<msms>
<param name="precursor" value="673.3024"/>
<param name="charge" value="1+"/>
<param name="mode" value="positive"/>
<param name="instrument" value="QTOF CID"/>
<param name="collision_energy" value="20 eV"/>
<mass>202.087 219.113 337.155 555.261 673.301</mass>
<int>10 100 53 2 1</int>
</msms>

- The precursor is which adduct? [2M+H]+
- Top-ranked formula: C20H20N2O3
- Assign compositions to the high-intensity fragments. 337.155 C20H21N2O3+; 219.113 C12H15N2O2+; 202.087 C12H12NO2+
- Substructures: amide, lactam, benzene ring
- Structure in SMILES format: O=C(NC1COc2ccccc21)c1cccc(CN2CCCC2=O)c1
